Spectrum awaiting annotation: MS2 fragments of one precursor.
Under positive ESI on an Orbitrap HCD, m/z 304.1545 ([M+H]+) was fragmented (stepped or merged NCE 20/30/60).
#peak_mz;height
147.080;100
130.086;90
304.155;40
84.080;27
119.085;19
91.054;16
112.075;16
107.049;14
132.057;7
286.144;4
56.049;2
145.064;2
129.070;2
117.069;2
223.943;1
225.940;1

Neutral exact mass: 303.1471. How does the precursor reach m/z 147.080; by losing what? C7H11NO3. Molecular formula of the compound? C17H21NO4. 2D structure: O=C(O)C1CCCN(C(=O)C2CCCc3c(O)cccc32)C1.
